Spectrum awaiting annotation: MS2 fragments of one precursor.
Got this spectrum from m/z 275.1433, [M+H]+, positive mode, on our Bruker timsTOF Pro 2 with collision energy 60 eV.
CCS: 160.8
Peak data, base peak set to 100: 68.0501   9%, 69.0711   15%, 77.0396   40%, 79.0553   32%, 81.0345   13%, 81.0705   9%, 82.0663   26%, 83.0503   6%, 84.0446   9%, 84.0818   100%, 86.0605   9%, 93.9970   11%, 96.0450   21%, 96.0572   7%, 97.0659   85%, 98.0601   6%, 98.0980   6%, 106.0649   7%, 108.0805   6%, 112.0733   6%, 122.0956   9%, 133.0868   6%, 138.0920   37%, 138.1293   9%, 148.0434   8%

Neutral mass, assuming [M+H]+: 275.1433 - 1.0073 = 274.1360 Da.
My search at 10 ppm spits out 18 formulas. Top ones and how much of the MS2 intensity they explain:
C10H16F2N6O +2.4 ppm, 98%
C12H22N2O3S +3.3 ppm, 97%
C13H15FN6 +6.6 ppm, 70%
Coverage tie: C12H22N2O3S and C10H16F2N6O. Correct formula C12H22N2O3S, mass error +3.3 ppm, RDBE 3.
Breaking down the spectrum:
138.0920 C8H12NO+, loss of C4H11NO2S
97.0659 C6H9O+, loss of C6H14N2O2S
96.0450 C5H6NO+, loss of C7H17NO2S
84.0818 C5H10N+, loss of C7H13NO3S; tetrahydropyridinium (piperidine type)
82.0663 C5H8N+, loss of C7H15NO3S
81.0345 C5H5O+, loss of C7H18N2O2S
79.0553 C6H7+, loss of C6H16N2O3S
77.0396 C6H5+, loss of C6H18N2O3S
69.0711 C5H9+, loss of C7H14N2O3S
ID: CC1(C)CC1C(=O)N1CCC(S(=O)(=O)NC)CC1  FORMULA: C12H22N2O3S
